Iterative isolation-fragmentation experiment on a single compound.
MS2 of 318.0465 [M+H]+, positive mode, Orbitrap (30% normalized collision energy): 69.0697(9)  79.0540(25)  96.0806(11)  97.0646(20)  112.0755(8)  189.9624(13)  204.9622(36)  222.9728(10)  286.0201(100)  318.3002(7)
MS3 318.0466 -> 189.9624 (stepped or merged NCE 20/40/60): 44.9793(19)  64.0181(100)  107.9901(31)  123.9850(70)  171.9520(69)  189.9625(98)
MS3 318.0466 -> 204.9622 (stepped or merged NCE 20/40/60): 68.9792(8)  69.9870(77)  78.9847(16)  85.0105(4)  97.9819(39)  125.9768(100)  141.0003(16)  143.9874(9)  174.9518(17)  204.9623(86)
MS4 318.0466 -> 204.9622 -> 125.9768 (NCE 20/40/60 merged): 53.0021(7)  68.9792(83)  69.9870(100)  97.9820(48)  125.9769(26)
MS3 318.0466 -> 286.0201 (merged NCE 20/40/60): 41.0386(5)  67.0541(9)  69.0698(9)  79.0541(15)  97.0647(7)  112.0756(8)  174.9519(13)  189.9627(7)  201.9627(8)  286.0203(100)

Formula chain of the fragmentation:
C12H16NO5S2+ -(C7H12O2)-> C5H4NO3S2+
C12H16NO5S2+ -(C6H11NO)-> C6H5O4S2+ -(CH3O2S)-> C5H2O2S+
C12H16NO5S2+ -(CH4O)-> C11H12NO4S2+
Elemental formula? C12H15NO5S2
Tentative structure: COC(=O)c1sccc1S(=O)(=O)N1C2CCC1COC2
